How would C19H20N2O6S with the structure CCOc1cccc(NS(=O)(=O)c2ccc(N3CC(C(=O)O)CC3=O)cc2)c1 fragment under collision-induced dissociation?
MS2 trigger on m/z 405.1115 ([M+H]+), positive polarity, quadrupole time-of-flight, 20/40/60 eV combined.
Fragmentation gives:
```text
{80.0504, 12} (C5H6N+)
{81.0344, 16} (C5H5O+)
{81.0579, 13} (C5H7N+)
{92.0511, 13} (C6H6N+)
{106.0659, 52} (C7H8N+)
{109.0529, 67} (C6H7NO+)
{117.0579, 13} (C8H7N+)
{120.0452, 14} (C7H6NO+)
{122.0610, 10} (C7H8NO+)
{130.0658, 10} (C9H8N+)
{132.0816, 14} (C9H10N+)
{136.0765, 27} (C8H10NO+)
{137.0842, 68} (C8H11NO+)
{158.0607, 18} (C10H8NO+)
{204.0663, 93} (C11H10NO3+)
{206.0820, 78} (C11H12NO3+)
{220.0614, 39}
{268.0280, 67} (C11H10NO5S+)
{377.0812, 48} (C17H17N2O6S+)
{405.1123, 100} (C19H21N2O6S+)
```
